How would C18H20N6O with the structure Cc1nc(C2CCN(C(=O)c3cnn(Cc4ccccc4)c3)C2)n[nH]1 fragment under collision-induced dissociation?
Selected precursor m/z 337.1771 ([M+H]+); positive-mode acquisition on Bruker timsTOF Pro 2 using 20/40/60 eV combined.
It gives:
- dominant: 91.0546 [C7H7+], 185.0712 [C11H9N2O+], 337.1775 [C18H21N6O+]
- intermediate: 179.0931 [C8H11N4O+]
- minor: 136.0872 [C7H10N3+]
Collision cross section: 186.3
